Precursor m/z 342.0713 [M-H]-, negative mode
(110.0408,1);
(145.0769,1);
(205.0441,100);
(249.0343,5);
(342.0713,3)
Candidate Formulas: C14H18ClF4NS (+0.3 ppm), C17H14FN3O2S (-1.5 ppm), C14H12F3N3O4 (+1.7 ppm), C12H9N9O4 (+2.4 ppm); 48 CHNOPSFCl formulas within 5 ppm
Formula: C17H14FN3O2S
Groups: amide; benzene ring; thiophene; pyrimidine; aryl fluoride
Smiles: Cc1c(C(=O)Nc2ccc(F)cc2)sc2nc3n(c(=O)c12)CCC3
Instrument: Orbitrap ID-X
Collision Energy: 30% (normalized)
